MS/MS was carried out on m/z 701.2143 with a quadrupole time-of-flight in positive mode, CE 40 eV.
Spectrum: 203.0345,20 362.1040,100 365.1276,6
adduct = [2M+Na]+
formula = C16H21NO5S
fragments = 362.1040 C16H21NNaO5S+
groups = carboxylic acid, amide, sulfone, benzene ring
smiles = CC(C)CS(=O)(=O)CC(=O)N1CCc2ccccc2C1C(=O)O
name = 2-[2-(2-methylpropanesulfonyl)acetyl]-1,2,3,4-tetrahydroisoquinoline-1-carboxylic acid
